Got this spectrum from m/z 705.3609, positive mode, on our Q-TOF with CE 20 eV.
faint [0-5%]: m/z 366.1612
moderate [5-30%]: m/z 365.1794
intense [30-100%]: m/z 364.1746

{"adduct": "[2M+Na]+", "formula": "C18H23N5O2", "fragments": "364.1746 C18H23N5NaO2+"}
